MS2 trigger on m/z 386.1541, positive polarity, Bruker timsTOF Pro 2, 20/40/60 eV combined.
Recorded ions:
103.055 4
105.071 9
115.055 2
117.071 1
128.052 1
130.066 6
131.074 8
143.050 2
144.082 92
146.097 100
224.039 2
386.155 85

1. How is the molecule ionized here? [M+H]+
2. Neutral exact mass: 385.1460
3. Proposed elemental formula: C20H23N3O3S
4. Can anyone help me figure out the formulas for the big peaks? 146.097 C10H12N+, 144.082 C10H10N+, 131.074 C9H9N+, 130.066 C9H8N+, 105.071 C8H9+
5. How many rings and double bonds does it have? 11
6. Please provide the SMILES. CN1Cc2ccccc2C(NC(=O)c2cc3c(c(S(N)(=O)=O)c2)CCC3)C1
